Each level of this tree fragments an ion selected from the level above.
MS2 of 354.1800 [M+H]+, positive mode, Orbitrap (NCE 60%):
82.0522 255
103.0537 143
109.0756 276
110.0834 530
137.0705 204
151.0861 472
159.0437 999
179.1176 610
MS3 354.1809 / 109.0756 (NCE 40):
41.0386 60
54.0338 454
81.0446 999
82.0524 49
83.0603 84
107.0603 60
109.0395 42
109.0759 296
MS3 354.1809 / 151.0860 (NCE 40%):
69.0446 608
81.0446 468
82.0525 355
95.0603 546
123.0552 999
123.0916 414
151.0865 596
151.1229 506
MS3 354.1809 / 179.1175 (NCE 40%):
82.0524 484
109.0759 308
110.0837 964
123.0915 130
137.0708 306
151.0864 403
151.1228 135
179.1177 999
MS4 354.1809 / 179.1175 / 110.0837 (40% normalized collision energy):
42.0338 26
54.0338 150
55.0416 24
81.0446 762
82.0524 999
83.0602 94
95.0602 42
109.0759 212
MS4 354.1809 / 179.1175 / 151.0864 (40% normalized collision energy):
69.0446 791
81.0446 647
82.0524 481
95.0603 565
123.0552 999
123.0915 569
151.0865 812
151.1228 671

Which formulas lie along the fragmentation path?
C20H24N3O3+, minus C14H15NO3 gives C6H9N2+
C20H24N3O3+, minus C12H13NO2 gives C8H11N2O+
C20H24N3O3+, minus C10H9NO2 gives C10H15N2O+, minus C4H5O gives C6H10N2+
C20H24N3O3+, minus C10H9NO2 gives C10H15N2O+, minus C2H4 gives C8H11N2O+
State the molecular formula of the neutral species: C20H23N3O3
Give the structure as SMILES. c1(C2OCCCC2NC(=O)c2oc3ccccc3c2C)nccn1CC
